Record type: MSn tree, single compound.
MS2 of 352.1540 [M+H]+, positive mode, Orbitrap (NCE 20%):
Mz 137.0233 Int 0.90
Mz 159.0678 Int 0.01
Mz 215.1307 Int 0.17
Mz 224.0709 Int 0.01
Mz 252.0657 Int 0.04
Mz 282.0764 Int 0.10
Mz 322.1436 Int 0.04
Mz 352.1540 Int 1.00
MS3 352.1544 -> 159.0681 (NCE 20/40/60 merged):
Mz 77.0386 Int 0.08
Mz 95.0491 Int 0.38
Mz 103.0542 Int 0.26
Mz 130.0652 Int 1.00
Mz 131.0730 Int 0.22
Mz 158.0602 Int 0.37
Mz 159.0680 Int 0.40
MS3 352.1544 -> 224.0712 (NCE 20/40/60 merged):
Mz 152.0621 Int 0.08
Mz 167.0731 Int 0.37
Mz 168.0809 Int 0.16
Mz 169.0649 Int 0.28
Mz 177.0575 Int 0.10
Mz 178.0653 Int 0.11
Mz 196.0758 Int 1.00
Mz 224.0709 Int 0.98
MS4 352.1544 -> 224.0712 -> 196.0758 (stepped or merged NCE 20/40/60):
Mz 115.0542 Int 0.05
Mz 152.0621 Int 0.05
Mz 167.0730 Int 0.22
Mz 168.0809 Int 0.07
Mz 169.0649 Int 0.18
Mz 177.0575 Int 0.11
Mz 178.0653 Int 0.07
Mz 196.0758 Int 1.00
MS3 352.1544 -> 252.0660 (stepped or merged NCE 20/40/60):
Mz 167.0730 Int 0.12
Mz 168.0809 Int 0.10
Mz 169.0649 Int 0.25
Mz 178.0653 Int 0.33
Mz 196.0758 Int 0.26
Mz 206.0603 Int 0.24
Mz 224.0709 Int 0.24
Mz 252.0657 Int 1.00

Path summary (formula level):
C21H22NO4+ -(C11H13O3)-> C10H9NO+
C21H22NO4+ -(C7H12O2)-> C14H10NO2+ -(CO)-> C13H10NO+
C21H22NO4+ -(C6H12O)-> C15H10NO3+
1. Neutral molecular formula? C21H21NO4
2. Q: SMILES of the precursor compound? CCCCCN1C(=O)C2(COc3cc4c(cc32)OCO4)c2ccccc21
